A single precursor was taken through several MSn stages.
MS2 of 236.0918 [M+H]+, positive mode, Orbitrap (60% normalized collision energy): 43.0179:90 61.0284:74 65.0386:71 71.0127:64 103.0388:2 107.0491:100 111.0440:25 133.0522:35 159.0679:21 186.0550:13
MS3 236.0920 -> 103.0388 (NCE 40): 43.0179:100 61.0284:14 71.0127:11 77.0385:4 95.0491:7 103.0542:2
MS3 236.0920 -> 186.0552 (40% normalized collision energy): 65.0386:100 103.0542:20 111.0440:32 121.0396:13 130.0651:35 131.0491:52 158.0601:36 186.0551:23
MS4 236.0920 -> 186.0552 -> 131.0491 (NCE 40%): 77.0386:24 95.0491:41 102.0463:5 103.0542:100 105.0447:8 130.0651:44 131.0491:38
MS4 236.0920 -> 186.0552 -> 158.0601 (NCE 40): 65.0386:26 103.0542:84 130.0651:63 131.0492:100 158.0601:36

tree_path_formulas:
C12H14NO4+ -(C8H7NO)-> C4H7O3+
C12H14NO4+ -(CH6O2)-> C11H8NO2+ -(C2HNO)-> C9H7O+
C12H14NO4+ -(CH6O2)-> C11H8NO2+ -(CO)-> C10H8NO+
{"formula": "C12H13NO4", "smiles": "C(=O)(CC1CC(c2ccc(O)cc2)=NO1)OC", "name": "3-(4-HYDROXYPHENYL)-4,5-DIHYDRO-5-ISOXAZOLE-ACETIC ACID METHYL ESTER"}
